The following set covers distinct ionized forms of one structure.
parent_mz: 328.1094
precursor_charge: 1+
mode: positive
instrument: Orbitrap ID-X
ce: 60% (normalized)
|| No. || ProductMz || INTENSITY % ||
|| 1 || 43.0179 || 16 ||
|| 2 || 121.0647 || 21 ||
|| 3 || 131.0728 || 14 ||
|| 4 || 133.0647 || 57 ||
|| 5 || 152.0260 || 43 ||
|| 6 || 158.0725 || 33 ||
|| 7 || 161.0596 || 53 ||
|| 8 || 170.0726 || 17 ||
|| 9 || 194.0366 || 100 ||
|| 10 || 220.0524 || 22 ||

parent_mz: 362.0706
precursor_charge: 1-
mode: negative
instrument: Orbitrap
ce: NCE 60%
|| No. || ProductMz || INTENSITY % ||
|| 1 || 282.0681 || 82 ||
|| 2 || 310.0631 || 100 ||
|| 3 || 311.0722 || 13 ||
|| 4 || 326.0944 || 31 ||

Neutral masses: 327.1021 from 328.1094 as [M+H]+; 327.1012 from 362.0706 as [M+Cl]-.
{"formula": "C19H18ClNO2", "fragments": "from the [M+H]+ precursor, 220.0524 C12H11ClNO+, 194.0366 C10H9ClNO+, 161.0596 C10H9O2+, 152.0260 C8H7ClN+, 133.0647 C9H9O+", "smiles": "c1(Cl)ccc(NC2=CC(=O)CC(c3ccc(OC)cc3)C2)cc1"}
